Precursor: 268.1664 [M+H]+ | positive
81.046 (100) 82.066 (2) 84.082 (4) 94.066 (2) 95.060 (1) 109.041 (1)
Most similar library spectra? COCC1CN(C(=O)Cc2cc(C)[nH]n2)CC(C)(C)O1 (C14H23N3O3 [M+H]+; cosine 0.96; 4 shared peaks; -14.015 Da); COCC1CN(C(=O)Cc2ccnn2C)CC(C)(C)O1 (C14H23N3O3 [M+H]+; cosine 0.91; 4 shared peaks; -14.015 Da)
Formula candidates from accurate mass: C10H22FN3O4 (-1.2 ppm), C11H26NO4P (-3.1 ppm), C13H21N3O3 (+3.1 ppm), C11H18FN7 (-6.2 ppm); 11 CHNOPSFCl formulas within 10 ppm
Empirical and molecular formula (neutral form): C13H21N3O3
Note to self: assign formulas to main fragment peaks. 84.082 C5H10N+, 81.046 C4H5N2+
From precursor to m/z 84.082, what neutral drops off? C8H12N2O3
Structure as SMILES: COCC1CN(C(=O)Cc2ccn[nH]2)CC(C)(C)O1
MS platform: Bruker timsTOF Pro 2
Collision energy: 60 eV
